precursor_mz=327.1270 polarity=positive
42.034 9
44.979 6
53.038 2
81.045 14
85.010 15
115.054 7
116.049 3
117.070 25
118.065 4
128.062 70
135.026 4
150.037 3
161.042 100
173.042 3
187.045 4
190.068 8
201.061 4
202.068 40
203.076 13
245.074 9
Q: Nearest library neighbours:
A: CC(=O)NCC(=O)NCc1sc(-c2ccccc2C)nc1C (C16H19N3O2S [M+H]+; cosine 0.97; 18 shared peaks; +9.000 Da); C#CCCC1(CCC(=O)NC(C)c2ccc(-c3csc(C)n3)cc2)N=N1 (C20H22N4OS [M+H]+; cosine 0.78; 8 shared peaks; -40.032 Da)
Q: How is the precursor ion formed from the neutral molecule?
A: [M+H]+
Q: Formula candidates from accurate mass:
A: C9H22N6O3S2 (+0.7 ppm), C17H18N4OS (-1.3 ppm), C13H21ClF2N2O3 (-3.5 ppm); 26 CHNOPSFCl formulas within 5 ppm
Q: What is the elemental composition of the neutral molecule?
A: C17H18N4OS
Q: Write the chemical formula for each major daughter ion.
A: 245.074 C13H13N2OS+, 203.076 C12H13NS+, 202.068 C12H12NS+, 81.045 C4H5N2+, 42.034 C2H4N+
Q: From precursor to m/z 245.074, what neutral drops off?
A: C4H6N2
Q: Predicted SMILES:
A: Cc1ccccc1-c1nc(C)c(CNC(=O)Cn2cccn2)s1
Q: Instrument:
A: Orbitrap ID-X
Q: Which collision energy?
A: 60% (normalized)
